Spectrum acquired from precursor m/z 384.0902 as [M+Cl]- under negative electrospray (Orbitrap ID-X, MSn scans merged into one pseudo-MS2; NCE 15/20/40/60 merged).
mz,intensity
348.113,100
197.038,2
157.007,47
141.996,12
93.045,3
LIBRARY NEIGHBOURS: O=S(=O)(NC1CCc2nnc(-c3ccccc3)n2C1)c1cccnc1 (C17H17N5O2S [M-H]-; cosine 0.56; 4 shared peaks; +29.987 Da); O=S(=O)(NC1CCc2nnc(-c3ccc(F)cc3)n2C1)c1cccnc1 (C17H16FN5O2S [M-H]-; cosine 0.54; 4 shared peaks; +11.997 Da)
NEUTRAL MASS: 349.1209
FORMULA: C15H19N5O3S
FRAGMENTS: 348.113 C15H18N5O3S-
NEUTRAL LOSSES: ClH (hydrogen chloride) to 348.113
GROUPS: sulfonamide; pyridine; pyrrolidine
SMILES: O=S(=O)(NC1CCN(c2nccnc2OCC)C1)c1cccnc1
NAME: N-[1-(3-ETHOXYPYRAZIN-2-YL)PYRROLIDIN-3-YL]PYRIDINE-3-SULFONAMIDE
